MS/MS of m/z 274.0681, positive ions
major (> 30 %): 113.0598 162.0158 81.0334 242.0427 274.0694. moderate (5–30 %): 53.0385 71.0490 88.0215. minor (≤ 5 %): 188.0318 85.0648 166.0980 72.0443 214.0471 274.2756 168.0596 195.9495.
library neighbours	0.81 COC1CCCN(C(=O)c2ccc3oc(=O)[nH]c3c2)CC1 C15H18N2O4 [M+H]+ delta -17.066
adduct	[M+H]+
neutral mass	273.0606
candidate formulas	C8H9F2N7S (0.0 ppm), C10H15N3O2S2 (+0.9 ppm), C6H11F3N5O2P (+2.1 ppm); 17 CHNOPSFCl formulas within 5 ppm
formula	C10H15N3O2S2
fragments	162.0158 C4H8N3S2+, 113.0598 C6H9O2+, 81.0334 C5H5O+
rdbe	5
smiles	C(=O)(OC)C(Sc1nnc(N(C)C)s1)C1CC1
instrument	Orbitrap ID-X
collision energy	NCE 20
